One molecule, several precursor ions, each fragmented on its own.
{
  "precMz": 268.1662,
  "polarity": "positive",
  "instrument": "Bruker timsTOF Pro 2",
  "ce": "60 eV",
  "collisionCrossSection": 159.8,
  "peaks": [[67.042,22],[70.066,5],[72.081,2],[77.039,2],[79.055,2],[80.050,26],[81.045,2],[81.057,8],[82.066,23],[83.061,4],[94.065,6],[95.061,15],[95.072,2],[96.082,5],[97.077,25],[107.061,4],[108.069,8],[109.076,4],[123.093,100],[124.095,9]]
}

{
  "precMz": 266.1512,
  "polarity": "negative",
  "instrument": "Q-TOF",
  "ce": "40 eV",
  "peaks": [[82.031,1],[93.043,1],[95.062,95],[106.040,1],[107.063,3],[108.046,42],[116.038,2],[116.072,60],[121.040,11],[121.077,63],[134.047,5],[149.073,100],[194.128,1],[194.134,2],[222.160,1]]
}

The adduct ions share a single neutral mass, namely 267.1589 from 268.1662 as [M+H]+; 267.1585 from 266.1512 as [M-H]-.
Assigned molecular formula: C13H21N3O3. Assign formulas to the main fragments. from the [M-H]- precursor, 149.073 C8H9N2O-, 121.077 C7H9N2-, 116.072 C5H10NO2-, 108.046 C6H6NO-, 95.062 C5H7N2-. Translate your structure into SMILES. CCCN(CC(=O)O)C(=O)C(C)n1nc(C)cc1C.
